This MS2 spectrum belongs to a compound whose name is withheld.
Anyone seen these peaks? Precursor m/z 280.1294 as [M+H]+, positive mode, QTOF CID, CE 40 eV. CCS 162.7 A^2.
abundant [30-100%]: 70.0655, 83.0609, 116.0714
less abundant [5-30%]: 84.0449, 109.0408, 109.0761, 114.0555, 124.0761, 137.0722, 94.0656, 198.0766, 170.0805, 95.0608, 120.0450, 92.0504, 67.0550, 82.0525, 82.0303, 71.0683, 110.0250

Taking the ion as [M+H]+, the neutral mass is 280.1294 - 1.0073 = 279.1221 Da.
The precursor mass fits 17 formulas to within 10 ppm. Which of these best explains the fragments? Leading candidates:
C13H17N3O4 +0.8 ppm, 99%
C11H14FN7O -8.1 ppm, 94%
C11H16F3N3O2 +9.5 ppm, 96%
The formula C13H17N3O4 best accounts for the observed fragments, at +0.8 ppm and RDBE 7.
Breaking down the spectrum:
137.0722 C7H9N2O+, loss of C6H9NO3
124.0761 C7H10NO+, loss of C6H8N2O3
116.0714 C5H10NO2+, loss of C8H8N2O2
114.0555 C5H8NO2+, loss of C8H10N2O2
109.0761 C6H9N2+, loss of C7H9NO4
109.0408 C5H5N2O+, loss of C8H13NO3
84.0449 C4H6NO+, loss of C9H12N2O3
83.0609 C4H7N2+, loss of C9H11NO4
70.0655 C4H8N+, loss of C9H10N2O4; pyrrolinium (proline/pyrrolidine immonium)
Q: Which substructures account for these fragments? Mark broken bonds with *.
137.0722 *CCc1nc(C2CC2)no1
124.0761 *CCC(=O)N1CCCC1*
116.0714 *N1CCCC1C(=O)O
114.0555 *N1CCCC1C(=O)O
Conclusion: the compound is O=C(O)C1CCCN1C(=O)CCc1nc(C2CC2)no1, formula C13H17N3O4.
